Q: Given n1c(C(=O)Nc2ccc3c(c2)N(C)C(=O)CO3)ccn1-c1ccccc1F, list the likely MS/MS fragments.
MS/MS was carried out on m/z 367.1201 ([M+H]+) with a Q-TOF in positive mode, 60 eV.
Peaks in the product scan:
-----
134.0406	100
189.0466	96 = C10H6FN2O+
160.0437	38 = C9H5FN2+
141.0452	27 = C9H5N2+
107.0294	20
95.0293	16 = C6H4F+
114.0341	14 = C8H4N+
122.0399	5
75.0230	4 = C6H3+
120.0447	2 = C7H6NO+
77.0386	2 = C6H5+
-----
CCS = 191.5
